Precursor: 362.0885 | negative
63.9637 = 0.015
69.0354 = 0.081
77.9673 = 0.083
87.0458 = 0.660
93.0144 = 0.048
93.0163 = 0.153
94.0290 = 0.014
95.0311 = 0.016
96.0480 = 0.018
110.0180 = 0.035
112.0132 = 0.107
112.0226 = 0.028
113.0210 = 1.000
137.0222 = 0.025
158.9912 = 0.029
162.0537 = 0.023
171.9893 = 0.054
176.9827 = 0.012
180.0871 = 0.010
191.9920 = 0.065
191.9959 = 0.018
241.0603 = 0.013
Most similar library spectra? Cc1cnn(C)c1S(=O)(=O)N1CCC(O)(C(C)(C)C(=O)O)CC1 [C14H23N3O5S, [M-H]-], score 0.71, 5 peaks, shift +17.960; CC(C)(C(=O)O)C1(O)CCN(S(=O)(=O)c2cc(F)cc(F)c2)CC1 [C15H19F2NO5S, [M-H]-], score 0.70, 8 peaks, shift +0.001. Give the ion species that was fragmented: [M-H]-. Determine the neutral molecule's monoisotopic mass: 363.0952. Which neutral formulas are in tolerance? C10H17N7O6S (-0.9 ppm), C15H19F2NO5S (+1.6 ppm), C15H23Cl2N3OS (+5.2 ppm); 105 CHNOPSFCl formulas within 10 ppm. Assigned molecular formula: C15H19F2NO5S. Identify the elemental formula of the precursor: C15H18F2NO5S-. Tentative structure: CC(C)(C(=O)O)C1(O)CCN(S(=O)(=O)c2cccc(F)c2F)CC1. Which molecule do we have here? 2-[1-(2,3-difluorobenzenesulfonyl)-4-hydroxypiperidin-4-yl]-2-methylpropanoic acid. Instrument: Bruker timsTOF Pro 2. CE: 60 eV. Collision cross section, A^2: 178.5.
